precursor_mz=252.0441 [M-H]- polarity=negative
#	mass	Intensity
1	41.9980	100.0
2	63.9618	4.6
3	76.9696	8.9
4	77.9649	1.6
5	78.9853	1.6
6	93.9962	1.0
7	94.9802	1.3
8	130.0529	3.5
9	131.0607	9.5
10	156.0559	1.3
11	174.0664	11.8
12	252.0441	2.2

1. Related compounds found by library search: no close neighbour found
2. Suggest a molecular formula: C10H11N3O3S
3. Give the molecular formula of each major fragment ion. 174.0664 C9H8N3O-; 131.0607 C8H7N2-; 41.9980 CNO-
4. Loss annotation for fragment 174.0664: CH2O2S
5. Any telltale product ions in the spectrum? 41.9980 = cyanate
6. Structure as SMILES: Cc1[nH]nc2ccc(C(=O)NS(C)(=O)=O)cc12
7. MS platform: Orbitrap ID-X
8. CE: NCE 60%
